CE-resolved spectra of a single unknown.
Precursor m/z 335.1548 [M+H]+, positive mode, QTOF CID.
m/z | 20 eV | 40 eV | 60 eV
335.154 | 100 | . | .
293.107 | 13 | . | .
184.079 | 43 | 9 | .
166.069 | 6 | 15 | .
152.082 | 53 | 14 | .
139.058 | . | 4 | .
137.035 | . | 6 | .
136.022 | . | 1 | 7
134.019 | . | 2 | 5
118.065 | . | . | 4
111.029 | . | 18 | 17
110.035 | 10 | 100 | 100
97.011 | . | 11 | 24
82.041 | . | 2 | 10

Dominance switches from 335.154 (C16H23N4O2S+) to 110.035 (C4H4N3O+) across the collision energy range.
Deduce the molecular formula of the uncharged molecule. C16H22N4O2S. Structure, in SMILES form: CC1CN(C(=O)Nc2cnn(C(C)C)c2)CC(c2ccsc2)O1.
